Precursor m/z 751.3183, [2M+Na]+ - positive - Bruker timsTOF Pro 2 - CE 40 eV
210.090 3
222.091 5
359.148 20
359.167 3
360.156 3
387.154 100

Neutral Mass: 364.1648
Formula: C19H20N6O2
Rdbe: 13
Groups: amide, benzene ring, pyridine, pyrrolidine
Smiles: n1nn[nH]c1C1CCCN1C(=O)c1cccc(COc2ccc(C)nc2)c1
Name: 2-methyl-5-({3-[(2S)-2-(1H-1,2,3,4-tetrazol-5-yl)pyrrolidine-1-carbonyl]phenyl}methoxy)pyridine
